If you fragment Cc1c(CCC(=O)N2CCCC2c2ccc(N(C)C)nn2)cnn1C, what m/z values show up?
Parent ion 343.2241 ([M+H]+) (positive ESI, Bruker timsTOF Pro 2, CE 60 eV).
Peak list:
77.040 16
79.055 20
91.055 22
93.058 19 C6H7N+
106.066 45 C7H8N+
109.077 62 C6H9N2+
118.057 86
124.088 30 C6H10N3+
131.061 54 C8H7N2+
132.069 69 C8H8N2+
132.082 35
133.078 89 C8H9N2+
146.072 19 C8H8N3+
160.088 43 C9H10N3+
161.095 100
164.119 42 C9H14N3+
174.104 28 C10H12N3+
176.119 100 C10H14N3+
CCS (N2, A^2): 175.9
